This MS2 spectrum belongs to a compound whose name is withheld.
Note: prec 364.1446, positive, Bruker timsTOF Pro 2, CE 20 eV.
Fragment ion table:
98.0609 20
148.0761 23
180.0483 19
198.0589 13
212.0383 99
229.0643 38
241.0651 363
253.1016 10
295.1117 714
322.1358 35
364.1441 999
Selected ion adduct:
[M+H]+
Mass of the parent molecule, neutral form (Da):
363.1365
Deduce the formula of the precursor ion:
C16H22N5O3S+
What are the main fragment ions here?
322.1358 C14H20N5O2S+, 295.1117 C14H19N2O3S+, 241.0651 C10H13N2O3S+, 229.0643 C9H13N2O3S+, 212.0383 C9H10NO3S+
What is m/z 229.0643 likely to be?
C9H13N2O3S+
Neutral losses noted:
C2H2O (ketene) to 322.1358
Formula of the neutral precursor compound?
C16H21N5O3S
Rings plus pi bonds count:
9
Functional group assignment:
amide, sulfonamide, benzene ring, piperidine
Q: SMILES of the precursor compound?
O=S(=O)(c1ccc(C)c(NC(C)=O)c1)N1CCC(n2cncn2)CC1
